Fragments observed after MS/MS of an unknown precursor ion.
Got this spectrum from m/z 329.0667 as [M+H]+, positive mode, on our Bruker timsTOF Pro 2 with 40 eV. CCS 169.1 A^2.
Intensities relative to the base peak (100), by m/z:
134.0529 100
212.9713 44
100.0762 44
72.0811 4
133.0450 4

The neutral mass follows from [M+H]+ as 329.0667 - 1.0073 = 328.0594 Da.
Elemental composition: C14H18BrFN2O, +2.3 ppm, RDBE 6.
Explained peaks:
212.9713 C9H7BrF+, loss of C5H12N2O
134.0529 C9H7F+, loss of C5H12BrN2O
133.0450 C9H6F+, loss of C5H13BrN2O
100.0762 C5H10NO+, loss of C9H9BrFN
72.0811 C4H10N+, loss of C10H9BrFNO
Matched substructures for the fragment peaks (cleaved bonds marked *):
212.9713 *C1CCc2c(F)cc(Br)cc21
134.0529 *c1cc(F)c2c(c1)C(*)CC2
133.0450 *c1cc(F)c2c(c1)C(*)CC2
100.0762 *CC(C)(C)C(N)=O
So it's C(NC1CCc2c(F)cc(Br)cc21)C(C)(C)C(N)=O, which fits C14H18BrFN2O.
